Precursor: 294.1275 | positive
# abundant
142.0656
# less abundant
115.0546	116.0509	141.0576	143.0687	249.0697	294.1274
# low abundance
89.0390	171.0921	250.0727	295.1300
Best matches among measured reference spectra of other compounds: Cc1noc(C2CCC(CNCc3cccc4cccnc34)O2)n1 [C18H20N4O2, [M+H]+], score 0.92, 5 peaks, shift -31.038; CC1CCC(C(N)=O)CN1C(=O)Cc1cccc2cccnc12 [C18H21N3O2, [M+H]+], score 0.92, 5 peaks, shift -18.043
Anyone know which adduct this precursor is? [M+H]+
Exact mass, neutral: 293.1198
Formula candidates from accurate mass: C14H19N3O2S (+1.5 ppm), C13H21ClFNO3 (+2.8 ppm), C15H20NO3P (+7.3 ppm), C8H19ClF3N5O (-9.5 ppm), C12H18F3N3S (+9.8 ppm); 28 CHNOPSFCl formulas within 10 ppm
So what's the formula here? C14H19N3O2S
Interpreted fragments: 249.0697 C12H13N2O2S+, 171.0921 C11H11N2+, 142.0656 C10H8N+, 141.0576 C10H7N+
Which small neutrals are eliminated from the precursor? C2H7N (dimethylamine or ethylamine) to 249.0697
Q: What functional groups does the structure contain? secondary amine, sulfonamide, benzene ring, pyridine
Proposed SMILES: S(=O)(=O)(CCNCc1cccc2cccnc12)N(C)C
Which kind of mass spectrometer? Bruker timsTOF Pro 2
Collision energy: stepped 20/40/60 eV
CCS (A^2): 162.0
